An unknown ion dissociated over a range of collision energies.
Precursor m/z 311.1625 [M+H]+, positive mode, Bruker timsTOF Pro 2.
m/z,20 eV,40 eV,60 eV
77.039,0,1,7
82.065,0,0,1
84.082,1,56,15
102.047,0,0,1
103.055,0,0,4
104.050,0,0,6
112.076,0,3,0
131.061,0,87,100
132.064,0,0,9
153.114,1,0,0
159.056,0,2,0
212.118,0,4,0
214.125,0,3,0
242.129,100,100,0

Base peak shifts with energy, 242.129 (C14H16N3O+) first, then 131.061 (C8H7N2+) at the top of the ramp.
FORMULA	C16H18N6O
SMILES	O=C(Cc1ccc2[nH]ncc2c1)N1CCCC1Cn1ccnn1
